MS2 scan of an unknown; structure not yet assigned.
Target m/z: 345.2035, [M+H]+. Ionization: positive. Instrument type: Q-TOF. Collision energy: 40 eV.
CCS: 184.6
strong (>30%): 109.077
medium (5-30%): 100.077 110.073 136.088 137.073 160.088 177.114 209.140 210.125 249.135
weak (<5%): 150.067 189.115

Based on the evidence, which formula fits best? C17H24N6O2
Detected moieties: amide; methoxy; pyrrolidine; pyrazole
Molecular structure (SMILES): COC1CC(c2nc(C3CC3)n[nH]2)N(C(=O)Cn2nc(C)cc2C)C1
